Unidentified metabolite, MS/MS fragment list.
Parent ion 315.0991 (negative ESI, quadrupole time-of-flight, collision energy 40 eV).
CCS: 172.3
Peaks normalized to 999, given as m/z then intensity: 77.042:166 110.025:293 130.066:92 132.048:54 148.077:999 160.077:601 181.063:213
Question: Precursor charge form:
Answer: [M-H]-
Question: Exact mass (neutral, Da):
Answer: 316.1059
Question: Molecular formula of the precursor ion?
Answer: C16H15N2O5-
Question: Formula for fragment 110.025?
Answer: C5H4NO2-
Question: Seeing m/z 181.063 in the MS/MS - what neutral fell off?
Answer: C8H6O2
Question: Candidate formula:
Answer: C16H16N2O5
Question: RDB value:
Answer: 10
Question: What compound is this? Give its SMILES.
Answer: c1(C(=O)NCCC(=O)NCc2ccc(C(=O)O)cc2)ccco1
